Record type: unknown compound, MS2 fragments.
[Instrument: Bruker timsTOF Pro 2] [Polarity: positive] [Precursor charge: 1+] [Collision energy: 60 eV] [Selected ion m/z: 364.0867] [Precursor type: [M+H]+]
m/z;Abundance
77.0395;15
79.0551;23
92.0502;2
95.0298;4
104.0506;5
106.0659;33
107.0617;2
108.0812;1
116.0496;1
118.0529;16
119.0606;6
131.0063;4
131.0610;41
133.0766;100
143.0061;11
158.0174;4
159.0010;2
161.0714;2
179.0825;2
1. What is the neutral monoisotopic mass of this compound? 363.0786
2. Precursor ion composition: C17H16ClFN3O3+
3. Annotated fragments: 143.0061 C7H5ClF+; 133.0766 C8H9N2+; 118.0529 C7H6N2+
4. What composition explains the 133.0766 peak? C8H9N2+
5. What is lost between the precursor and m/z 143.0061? C10H11N3O3
6. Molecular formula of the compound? C17H15ClFN3O3
7. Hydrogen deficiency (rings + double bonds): 11
8. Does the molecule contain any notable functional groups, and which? carboxylic acid; amide; benzene ring; pyrimidine; aryl fluoride; aryl chloride
9. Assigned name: 2-(4-chloro-3-fluorophenyl)-2-[(5,6,7,8-tetrahydroquinazolin-6-yl)formamido]acetic acid
10. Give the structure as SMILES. O=C(NC(C(=O)O)c1ccc(Cl)c(F)c1)C1CCc2ncncc2C1
